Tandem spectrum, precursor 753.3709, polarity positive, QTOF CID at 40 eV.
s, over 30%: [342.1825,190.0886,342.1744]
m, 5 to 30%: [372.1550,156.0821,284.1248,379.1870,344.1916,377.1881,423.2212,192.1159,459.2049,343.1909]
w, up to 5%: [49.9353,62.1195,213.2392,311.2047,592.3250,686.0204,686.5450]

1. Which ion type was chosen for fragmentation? [2M+H]+
2. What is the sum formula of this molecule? C20H28N2O3S
3. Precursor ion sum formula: C40H57N4O6S2+
4. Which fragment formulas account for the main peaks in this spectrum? 190.0886 C8H16NO2S+, 156.0821 C11H10N+
5. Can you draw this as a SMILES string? O=C(NC1CCc2ccccc2CC1)N1CCC2(CCC2)S(=O)(=O)CC1
